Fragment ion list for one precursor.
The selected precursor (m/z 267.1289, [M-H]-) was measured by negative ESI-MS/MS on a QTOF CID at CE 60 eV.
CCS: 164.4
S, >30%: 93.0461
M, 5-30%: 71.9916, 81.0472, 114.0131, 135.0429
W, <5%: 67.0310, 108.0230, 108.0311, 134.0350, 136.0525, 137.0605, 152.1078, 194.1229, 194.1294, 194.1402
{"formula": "C12H20N4OS", "smiles": "C1(Nc2nc(C)ns2)CCC(=O)NC1C(C)(C)C"}
